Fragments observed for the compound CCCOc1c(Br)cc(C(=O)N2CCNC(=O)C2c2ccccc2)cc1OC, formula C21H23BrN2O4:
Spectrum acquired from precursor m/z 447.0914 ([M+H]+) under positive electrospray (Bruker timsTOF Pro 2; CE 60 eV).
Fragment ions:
94.0422 8
172.9603 10
185.9320 7
200.9554 27
213.9264 4
228.9501 100
256.9694 9
271.9928 17
